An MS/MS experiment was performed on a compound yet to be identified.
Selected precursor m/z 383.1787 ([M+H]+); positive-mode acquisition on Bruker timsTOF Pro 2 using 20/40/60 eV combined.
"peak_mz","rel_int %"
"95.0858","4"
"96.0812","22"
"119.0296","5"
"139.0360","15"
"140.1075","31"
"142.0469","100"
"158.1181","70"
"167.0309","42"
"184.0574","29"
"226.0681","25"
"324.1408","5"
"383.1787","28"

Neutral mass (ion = [M+H]+): 383.1787 - 1.0073 = 382.1714 Da.
Mass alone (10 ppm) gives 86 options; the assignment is C19H24F2N2O4, error +2.6 ppm, RDBE 8.
Assigned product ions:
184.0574 C9H8F2NO+, loss of C10H17NO3
167.0309 C9H5F2O+, loss of C10H20N2O3
158.1181 C8H16NO2+, loss of C11H9F2NO2
142.0469 C7H6F2N+, loss of C12H19NO4
140.1075 C8H14NO+, loss of C11H11F2NO3
Interpreted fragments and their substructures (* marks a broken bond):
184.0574 *C(NC(C)=O)c1c(F)cccc1F
167.0309 *C(=O)CC(*)c1c(F)cccc1F
158.1181 *N1CCCC(CCC(=O)O)C1
142.0469 *NC(*)c1c(F)cccc1F
The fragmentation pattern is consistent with CC(=O)NC(CC(=O)N1CCCC(CCC(=O)O)C1)c1c(F)cccc1F, formula C19H24F2N2O4.
